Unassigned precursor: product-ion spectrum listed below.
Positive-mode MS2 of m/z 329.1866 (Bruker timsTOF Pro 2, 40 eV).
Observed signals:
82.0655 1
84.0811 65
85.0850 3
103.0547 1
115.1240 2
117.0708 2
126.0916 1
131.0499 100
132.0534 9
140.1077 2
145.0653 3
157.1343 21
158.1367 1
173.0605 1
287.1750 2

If [M+H]+ is correct, the neutral compound is 329.1866 - 1.0073 = 328.1793 Da.
37 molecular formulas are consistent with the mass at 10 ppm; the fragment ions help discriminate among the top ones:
C12H24N8OS -0.2 ppm, 94%
C19H24N2O3 +1.9 ppm, 98%
C13H25N6O2P +5.1 ppm, 98%
C12H21FN8O2 +6.6 ppm, 98%
Coverage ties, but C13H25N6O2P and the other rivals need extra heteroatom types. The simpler C19H24N2O3 is right (+1.9 ppm; RDBE 9).
Annotated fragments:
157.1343 C8H17N2O+, loss of C11H8O2
145.0653 C10H9O+, loss of C9H16N2O2
131.0499 C9H7O+, loss of C10H18N2O2
84.0811 C5H10N+, loss of C14H15NO3; tetrahydropyridinium (piperidine type)
All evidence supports C19H24N2O3 with the connectivity CC(=O)N(C)C1CCN(C(=O)CCc2cc3ccccc3o2)CC1.
